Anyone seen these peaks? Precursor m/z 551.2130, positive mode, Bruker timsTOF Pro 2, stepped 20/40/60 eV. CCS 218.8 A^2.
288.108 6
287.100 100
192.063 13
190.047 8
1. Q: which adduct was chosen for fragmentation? [2M+Na]+
2. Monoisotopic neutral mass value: 264.1110
3. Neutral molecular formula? C13H16N2O4
4. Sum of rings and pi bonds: 7
5. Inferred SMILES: c1ccc(=O)n(CCC(=O)N2CCCC2C(=O)O)c1
